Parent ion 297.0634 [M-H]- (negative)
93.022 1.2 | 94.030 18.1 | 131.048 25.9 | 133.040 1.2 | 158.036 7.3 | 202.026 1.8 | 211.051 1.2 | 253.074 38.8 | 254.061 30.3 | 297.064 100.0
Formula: C14H10N4O4. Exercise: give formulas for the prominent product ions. 253.074 C13H9N4O2-, 158.036 C8H4N3O-, 94.030 C5H4NO-. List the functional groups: amide; benzene ring; pyridine. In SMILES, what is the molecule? O=C(Nc1ccc(-c2noc(=O)[nH]2)cc1)c1ccc(O)nc1. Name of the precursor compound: 6-hydroxy-N-[4-(5-oxo-4,5-dihydro-1,2,4-oxadiazol-3-yl)phenyl]pyridine-3-carboxamide. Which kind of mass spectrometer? Bruker timsTOF Pro 2. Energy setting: stepped 20/40/60 eV. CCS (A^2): 174.8.
